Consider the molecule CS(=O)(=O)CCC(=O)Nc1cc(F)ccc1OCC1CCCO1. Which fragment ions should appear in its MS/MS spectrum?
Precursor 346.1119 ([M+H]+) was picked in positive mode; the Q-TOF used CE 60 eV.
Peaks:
#Product m/z	INTENSITY	annotation
62.990	0.05	CH3OS+
65.039	0.12	C5H5+
67.054	0.60	C5H7+
73.028	1.00	C3H5O2+
85.065	0.51	C5H9O+
98.041	0.26	C5H5FN+
110.042	0.05
111.024	0.17	C6H4FO+
126.034	0.37	C6H5FNO+
126.040	0.05
128.050	0.15	C6H7FNO+
138.034	0.13
140.050	0.09	C7H7FNO+
140.055	0.06
148.057	0.06
152.050	0.35
164.048	0.08
166.068	0.08
194.097	0.05	C11H13FNO+
